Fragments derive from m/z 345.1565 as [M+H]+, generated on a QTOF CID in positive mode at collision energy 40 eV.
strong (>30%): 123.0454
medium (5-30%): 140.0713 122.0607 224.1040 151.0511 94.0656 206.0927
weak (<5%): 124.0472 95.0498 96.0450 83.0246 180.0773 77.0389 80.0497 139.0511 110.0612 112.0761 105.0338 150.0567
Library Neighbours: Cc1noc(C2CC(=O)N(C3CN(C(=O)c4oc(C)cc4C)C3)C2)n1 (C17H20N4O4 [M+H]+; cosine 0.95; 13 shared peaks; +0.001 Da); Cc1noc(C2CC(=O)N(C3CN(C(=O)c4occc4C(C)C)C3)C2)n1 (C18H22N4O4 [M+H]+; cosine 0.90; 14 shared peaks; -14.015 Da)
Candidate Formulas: C17H20N4O4 (+2.2 ppm), C9H25ClN8O2S (-5.1 ppm), C15H30Cl2O4 (-8.4 ppm), C11H25ClN4O6 (+8.6 ppm), C10H25N4O7P (+9.1 ppm); 60 CHNOPSFCl formulas within 10 ppm
Formula: C17H20N4O4
Fragments: 151.0511 C7H7N2O2+; 140.0713 C7H10NO2+; 123.0454 C7H7O2+; 122.0607 C7H8NO+; 94.0656 C6H8N+
Smiles: CCc1ccoc1C(=O)N1CC(N2CC(c3nc(C)no3)CC2=O)C1
